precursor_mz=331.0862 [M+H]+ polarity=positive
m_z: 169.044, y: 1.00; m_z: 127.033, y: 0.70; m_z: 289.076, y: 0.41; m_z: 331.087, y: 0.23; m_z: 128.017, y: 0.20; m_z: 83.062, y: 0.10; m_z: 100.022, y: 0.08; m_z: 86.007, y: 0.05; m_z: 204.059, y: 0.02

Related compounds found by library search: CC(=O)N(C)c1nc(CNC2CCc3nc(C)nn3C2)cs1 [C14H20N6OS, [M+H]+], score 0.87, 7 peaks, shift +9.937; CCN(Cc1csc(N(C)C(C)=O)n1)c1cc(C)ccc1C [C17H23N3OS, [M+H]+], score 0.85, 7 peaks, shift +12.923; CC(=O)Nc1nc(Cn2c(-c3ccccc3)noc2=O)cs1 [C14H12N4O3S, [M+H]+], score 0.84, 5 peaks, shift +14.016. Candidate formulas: C15H14N4O3S (+0.8 ppm), C15H11FN4O4 (+7.5 ppm), C12H16Cl2N6O (+8.1 ppm), C17H12F2N2O3 (-8.1 ppm); 83 CHNOPSFCl formulas within 10 ppm. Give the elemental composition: C15H14N4O3S. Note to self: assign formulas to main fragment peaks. 289.076 C13H13N4O2S+; 169.044 C7H9N2OS+; 127.033 C5H7N2S+. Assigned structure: CC(=O)N(C)c1nc(Cn2c(-c3ccccc3)noc2=O)cs1. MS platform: Bruker timsTOF Pro 2. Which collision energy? 20/40/60 eV combined. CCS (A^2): 173.4.
